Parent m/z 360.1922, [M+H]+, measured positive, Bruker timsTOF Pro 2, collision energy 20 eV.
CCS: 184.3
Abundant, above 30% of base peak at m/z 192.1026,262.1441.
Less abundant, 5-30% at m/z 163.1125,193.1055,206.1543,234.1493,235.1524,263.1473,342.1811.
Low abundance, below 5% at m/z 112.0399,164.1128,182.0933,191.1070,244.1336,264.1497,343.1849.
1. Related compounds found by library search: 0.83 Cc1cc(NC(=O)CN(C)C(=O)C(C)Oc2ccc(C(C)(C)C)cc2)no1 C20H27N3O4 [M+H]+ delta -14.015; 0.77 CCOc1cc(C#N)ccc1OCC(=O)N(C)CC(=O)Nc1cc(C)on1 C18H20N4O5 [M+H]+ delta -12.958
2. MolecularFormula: C19H25N3O4
3. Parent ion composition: C19H26N3O4+
4. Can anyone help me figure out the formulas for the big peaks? 262.1441 C15H20NO3+; 234.1493 C14H20NO2+; 192.1026 C11H14NO2+
5. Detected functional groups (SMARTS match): amide; benzene ring
6. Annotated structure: Cc1cc(NC(=O)CN(C)C(=O)COc2ccc(C(C)C)c(C)c2)no1
